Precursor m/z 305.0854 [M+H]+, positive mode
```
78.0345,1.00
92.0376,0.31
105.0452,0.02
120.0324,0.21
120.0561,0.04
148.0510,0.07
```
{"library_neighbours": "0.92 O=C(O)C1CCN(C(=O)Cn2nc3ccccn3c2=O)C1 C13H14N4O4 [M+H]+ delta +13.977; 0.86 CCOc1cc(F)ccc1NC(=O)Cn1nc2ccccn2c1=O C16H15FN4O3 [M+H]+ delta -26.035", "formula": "C14H10F2N4O2", "precursor_ion": "C14H11F2N4O2+", "fragments": "148.0510 C7H6N3O+, 120.0561 C6H6N3+", "name": "N-(2,5-difluorophenyl)-2-{3-oxo-2H,3H-[1,2,4]triazolo[4,3-a]pyridin-2-yl}acetamide", "smiles": "O=C(Cn1nc2ccccn2c1=O)Nc1cc(F)ccc1F", "instrument": "Bruker timsTOF Pro 2", "collision_energy": "60 eV", "ccs": "166.4"}
